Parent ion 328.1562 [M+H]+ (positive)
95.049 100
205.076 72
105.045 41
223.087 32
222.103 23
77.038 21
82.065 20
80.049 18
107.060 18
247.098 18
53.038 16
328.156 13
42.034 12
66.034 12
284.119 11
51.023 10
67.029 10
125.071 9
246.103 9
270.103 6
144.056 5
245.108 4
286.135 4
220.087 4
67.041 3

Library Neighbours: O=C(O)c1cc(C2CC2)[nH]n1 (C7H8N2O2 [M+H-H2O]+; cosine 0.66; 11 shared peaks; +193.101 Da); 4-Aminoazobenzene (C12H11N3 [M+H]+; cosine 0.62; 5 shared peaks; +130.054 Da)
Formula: C20H17N5
Fragments: 222.103 C14H12N3+, 205.076 C14H9N2+, 105.045 C6H5N2+
Smiles: Cc1cc(C)nc(Nc2nc(-c3ccccc3)c3ccccc3n2)n1
Instrument: Orbitrap ID-X
Collision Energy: NCE 75%
